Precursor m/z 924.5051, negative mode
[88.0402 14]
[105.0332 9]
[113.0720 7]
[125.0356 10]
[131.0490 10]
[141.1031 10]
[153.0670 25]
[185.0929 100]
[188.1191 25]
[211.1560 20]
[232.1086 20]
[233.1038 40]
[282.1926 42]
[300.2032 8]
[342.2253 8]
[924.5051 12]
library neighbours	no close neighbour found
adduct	[M-H]-
formula	C43H67N13O10
class	Polypeptides
smiles	CCC(C)C(NC(=O)C(Cc1ccc(O)cc1)NC(=O)C(NC(=O)C(CCCN=C(N)N)NC(=O)CNC)C(C)C)C(=O)NC(Cc1cnc[nH]1)C(=O)N1CCCC1C(=O)NC(C)C(=O)O
instrument	Orbitrap ID-X, MSn scans merged into one pseudo-MS2
collision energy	stepped or merged NCE 20/40/45/60
